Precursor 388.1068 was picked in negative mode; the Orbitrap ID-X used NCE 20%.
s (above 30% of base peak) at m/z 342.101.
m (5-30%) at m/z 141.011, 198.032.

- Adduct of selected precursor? [M+HCOO]-
- Which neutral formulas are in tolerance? C18H18ClN3O2 (-0.5 ppm), C9H20ClFN7O2P (-0.8 ppm), C10H22ClN5O4S (+1.4 ppm), C14H16F3N5S (+2.2 ppm); 31 CHNOPSFCl formulas within 5 ppm
- What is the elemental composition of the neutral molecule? C18H18ClN3O2
- Losses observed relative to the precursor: CH2O2 (formic acid from the adduct) to 342.101
- Identify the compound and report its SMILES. Cc1cc(Cl)ccc1OCC(=O)NCCc1nc2ccccc2[nH]1
